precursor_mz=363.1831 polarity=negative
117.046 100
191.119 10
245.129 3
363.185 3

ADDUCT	[M-H]-
NEUTRAL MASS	364.1899
FORMULA	C21H24N4O2
FRAGMENTS	191.119 C11H15N2O-; 117.046 C7H5N2-
RDBE	12
SMILES	CCN(CC)C(=O)c1cccc(NC(=O)C(C)n2cnc3ccccc32)c1
INSTRUMENT	Bruker timsTOF Pro 2
COLLISION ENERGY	40 eV
CCS	196.1
